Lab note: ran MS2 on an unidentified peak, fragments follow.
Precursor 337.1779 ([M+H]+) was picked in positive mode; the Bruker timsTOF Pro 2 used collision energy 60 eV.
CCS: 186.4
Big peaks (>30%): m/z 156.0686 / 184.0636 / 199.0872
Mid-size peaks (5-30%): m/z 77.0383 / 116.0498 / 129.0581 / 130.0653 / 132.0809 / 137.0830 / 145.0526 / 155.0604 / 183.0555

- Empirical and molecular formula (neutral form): C18H20N6O
- Translate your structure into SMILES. CCc1c(C(=O)N2CCn3c(C)nnc3C2)cnn1-c1ccccc1
